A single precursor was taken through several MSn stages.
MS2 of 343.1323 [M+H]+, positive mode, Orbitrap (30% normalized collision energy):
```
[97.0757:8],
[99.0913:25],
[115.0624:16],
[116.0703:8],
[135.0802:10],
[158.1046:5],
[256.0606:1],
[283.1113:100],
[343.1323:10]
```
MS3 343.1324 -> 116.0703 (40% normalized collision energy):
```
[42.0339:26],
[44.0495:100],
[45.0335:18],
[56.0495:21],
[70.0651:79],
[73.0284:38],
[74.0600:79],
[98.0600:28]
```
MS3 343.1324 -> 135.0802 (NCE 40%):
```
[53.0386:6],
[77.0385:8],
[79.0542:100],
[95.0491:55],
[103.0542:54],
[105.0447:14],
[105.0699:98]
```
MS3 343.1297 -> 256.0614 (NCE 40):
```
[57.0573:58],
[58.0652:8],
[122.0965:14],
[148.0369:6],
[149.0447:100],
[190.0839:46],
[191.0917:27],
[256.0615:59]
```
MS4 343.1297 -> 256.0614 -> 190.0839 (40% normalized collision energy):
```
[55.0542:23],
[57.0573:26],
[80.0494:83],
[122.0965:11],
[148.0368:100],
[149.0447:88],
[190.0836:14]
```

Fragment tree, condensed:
C15H23N2O5S+ -(C10H13NO3S)-> C5H10NO2+
Top-ranked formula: C15H22N2O5S. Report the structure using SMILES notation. COc1ccc(C)cc1S(=O)(=O)N1CCN(CCC(=O)O)CC1.
